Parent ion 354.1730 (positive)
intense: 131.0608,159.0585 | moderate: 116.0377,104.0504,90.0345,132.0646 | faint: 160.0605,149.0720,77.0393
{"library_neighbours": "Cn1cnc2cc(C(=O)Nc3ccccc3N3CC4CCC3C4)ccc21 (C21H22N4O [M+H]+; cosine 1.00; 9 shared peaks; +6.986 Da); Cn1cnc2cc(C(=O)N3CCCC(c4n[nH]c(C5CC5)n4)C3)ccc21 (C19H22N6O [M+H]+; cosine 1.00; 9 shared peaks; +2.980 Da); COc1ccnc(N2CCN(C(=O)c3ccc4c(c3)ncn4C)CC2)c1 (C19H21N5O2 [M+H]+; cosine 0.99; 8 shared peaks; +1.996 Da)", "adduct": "[M+H]+", "candidate_formulas": "C19H20FN5O (+1.5 ppm), C15H25F2NO6 (+2.1 ppm), C19H23N5S (-4.8 ppm), C16H30ClFNO2P (-8.3 ppm), C10H24ClN9O3 (-9.5 ppm); 45 CHNOPSFCl formulas within 10 ppm", "formula": "C19H20FN5O", "fragments": "131.0608 C8H7N2+", "smiles": "Cn1cnc2cc(C(=O)N3CCCN(c4ncccc4F)CC3)ccc21", "instrument": "Bruker timsTOF Pro 2", "collision_energy": "60 eV", "ccs": "180.2"}
